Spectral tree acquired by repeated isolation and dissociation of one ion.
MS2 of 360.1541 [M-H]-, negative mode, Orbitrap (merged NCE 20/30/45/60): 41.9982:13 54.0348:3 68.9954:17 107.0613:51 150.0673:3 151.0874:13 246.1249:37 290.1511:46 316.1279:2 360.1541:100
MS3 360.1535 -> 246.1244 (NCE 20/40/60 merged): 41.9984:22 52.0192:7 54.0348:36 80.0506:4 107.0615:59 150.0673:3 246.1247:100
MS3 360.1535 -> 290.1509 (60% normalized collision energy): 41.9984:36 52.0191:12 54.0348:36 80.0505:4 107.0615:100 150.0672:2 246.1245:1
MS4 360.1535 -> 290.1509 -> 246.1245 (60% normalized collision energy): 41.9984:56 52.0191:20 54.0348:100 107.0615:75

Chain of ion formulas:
C16H21F3N3O3- -(C3H5F3O)-> C13H16N3O2-
C16H21F3N3O3- -(CHF3)-> C15H20N3O3- -(C2H4O)-> C13H16N3O2-
Write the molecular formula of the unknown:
C16H22F3N3O3
Tentative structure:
CC1Cc2c(C(=O)NC3CCC(O)(C(F)(F)F)CC3)n[nH]c2C(C)O1
